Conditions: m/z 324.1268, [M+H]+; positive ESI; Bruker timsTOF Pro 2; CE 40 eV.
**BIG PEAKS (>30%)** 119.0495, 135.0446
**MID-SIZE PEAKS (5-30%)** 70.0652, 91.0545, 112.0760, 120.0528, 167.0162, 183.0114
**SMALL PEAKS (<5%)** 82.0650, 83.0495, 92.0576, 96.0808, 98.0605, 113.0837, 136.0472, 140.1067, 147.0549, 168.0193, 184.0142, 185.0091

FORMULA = C16H21NO4S
SMILES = O=S(=O)(c1ccc2c(c1)CCO2)N(CC1CCOC1)C1CC1
